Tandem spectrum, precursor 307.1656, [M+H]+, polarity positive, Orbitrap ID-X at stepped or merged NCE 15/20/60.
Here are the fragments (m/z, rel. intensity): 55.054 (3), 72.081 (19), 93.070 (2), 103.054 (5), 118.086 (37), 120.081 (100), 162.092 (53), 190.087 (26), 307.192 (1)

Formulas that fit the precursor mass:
C9H22N8O2S (-1.0 ppm), C16H22N2O4 (+1.2 ppm), C17H18N6 (-3.2 ppm), C14H27O5P (-4.2 ppm), C10H23N6O3P (+4.6 ppm); 12 CHNOPSFCl formulas within 5 ppm
Molecular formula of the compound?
C16H22N2O4
Fragment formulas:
190.087 C11H12NO2+; 162.092 C10H12NO+; 120.081 C8H10N+; 118.086 C5H12NO2+; 72.081 C4H10N+
State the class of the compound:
Organic acids and derivatives > Carboxylic acids and derivatives > Amino acids, peptides, and analogues
Give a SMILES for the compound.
CC(=O)NC(Cc1ccccc1)C(=O)NC(C(=O)O)C(C)C
Which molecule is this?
acetyl-phenylalanylvaline
